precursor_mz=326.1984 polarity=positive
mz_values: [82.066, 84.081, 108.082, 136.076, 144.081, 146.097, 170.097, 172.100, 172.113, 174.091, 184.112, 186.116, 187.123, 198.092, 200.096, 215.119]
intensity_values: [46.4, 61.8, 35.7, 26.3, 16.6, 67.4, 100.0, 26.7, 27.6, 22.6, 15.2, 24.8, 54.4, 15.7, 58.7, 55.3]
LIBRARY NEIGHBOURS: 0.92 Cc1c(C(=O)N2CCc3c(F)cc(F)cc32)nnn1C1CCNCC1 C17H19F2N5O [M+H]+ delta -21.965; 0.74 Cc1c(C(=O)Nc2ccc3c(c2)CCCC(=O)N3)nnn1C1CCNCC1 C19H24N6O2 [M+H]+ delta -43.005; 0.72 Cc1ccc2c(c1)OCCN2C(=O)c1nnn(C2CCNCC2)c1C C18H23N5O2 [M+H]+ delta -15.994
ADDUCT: [M+H]+
NEUTRAL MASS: 325.1903
CANDIDATE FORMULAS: C18H23N5O (+2.7 ppm), C18H31NS2 (+4.1 ppm), C15H29F2NO2S (+7.4 ppm), C16H33Cl2NO (-8.6 ppm); 21 CHNOPSFCl formulas within 10 ppm
FORMULA: C18H23N5O
PRECURSOR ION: C18H24N5O+
DIAGNOSTIC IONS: 84.081 = tetrahydropyridinium (piperidine type)
SMILES: Cc1cccc2c1CCN2C(=O)c1nnn(C2CCNCC2)c1C
INSTRUMENT: Bruker timsTOF Pro 2
COLLISION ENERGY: 40 eV
CCS: 190.8
